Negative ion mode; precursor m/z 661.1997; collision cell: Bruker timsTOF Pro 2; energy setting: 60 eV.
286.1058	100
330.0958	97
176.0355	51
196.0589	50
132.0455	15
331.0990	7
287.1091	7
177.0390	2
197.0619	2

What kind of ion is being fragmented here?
[2M-H]-
Which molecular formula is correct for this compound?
C15H16F3NO4
SMILES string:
C1CC(C(=O)NCc2cccc(C(=O)O)c2)(C(F)(F)F)CCO1
